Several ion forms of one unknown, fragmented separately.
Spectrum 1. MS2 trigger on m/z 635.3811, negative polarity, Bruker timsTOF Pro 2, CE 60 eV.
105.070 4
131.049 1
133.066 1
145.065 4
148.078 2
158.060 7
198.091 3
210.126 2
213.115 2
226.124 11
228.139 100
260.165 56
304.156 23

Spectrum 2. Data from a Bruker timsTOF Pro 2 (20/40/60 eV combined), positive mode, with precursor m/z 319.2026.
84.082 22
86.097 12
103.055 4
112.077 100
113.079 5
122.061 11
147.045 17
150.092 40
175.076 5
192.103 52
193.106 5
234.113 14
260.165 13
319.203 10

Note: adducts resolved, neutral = 318.1942 from 635.3811 as [2M-H]-; 318.1953 from 319.2026 as [M+H]+.
FORMULA: C18H26N2O3
FRAGMENTS: from the [M+H]+ precursor, 192.103 C11H14NO2+, 150.092 C9H12NO+, 147.045 C9H7O2+, 112.077 C6H10NO+, 84.082 C5H10N+
NAME: N-[1-(2-ethoxyphenyl)-3-oxo-3-(piperidin-1-yl)propyl]acetamide
SMILES: CCOc1ccccc1C(CC(=O)N1CCCCC1)NC(C)=O
